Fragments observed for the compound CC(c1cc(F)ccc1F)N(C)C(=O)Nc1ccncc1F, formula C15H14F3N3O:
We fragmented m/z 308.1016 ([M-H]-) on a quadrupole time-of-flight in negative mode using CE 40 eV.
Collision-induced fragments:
> 30 %: 93.015 [C6H2F-]	111.037	113.021	211.066
5–30 %: 128.030	137.015 [C6H2FN2O-]	191.064
≤ 5 %: 117.043	133.040 [C7H5N2O-]	160.054	191.060	230.076	240.087	240.093 [C14H11FN3-]	252.057 [C14H7FN3O-]	260.100 [C14H12F2N3-]
Ion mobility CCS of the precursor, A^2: 168.7
